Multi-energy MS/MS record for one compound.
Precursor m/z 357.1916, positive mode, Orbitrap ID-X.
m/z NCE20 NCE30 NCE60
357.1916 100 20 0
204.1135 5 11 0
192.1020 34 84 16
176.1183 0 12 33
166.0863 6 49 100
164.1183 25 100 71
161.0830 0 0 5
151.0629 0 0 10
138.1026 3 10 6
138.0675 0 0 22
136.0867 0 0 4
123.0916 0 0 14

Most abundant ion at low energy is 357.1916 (C19H25N4O3+); at high energy it is 166.0863 (C9H12NO2+).
ADDUCT	[M+H]+
FRAGMENTS	204.1135 C11H14N3O+, 192.1020 C11H14NO2+, 176.1183 C10H14N3+, 166.0863 C9H12NO2+, 164.1183 C9H14N3+, 151.0629 C8H9NO2+, 138.1026 C7H12N3+, 138.0675 C8H10O2+
FORMULA	C19H24N4O3
SMILES	c1(C)cc(C)nc(N(C)C2CCN(c3cc(OC)cc(OC)c3)C2=O)n1
NAME	1-(3,5-dimethoxyphenyl)-3-[(4,6-dimethylpyrimidin-2-yl)(methyl)amino]pyrrolidin-2-one
